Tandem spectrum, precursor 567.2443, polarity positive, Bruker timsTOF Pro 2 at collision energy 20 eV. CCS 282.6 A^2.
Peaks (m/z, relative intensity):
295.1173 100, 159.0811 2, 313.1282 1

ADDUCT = [2M+Na]+
NEUTRAL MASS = 272.1273
FORMULA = C14H16N4O2
FRAGMENTS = 295.1173 C14H16N4NaO2+
SMILES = Cc1ccn(Cc2noc(CC(C)C)n2)c(=O)c1C#N
NAME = 4-methyl-1-{[5-(2-methylpropyl)-1,2,4-oxadiazol-3-yl]methyl}-2-oxo-1,2-dihydropyridine-3-carbonitrile
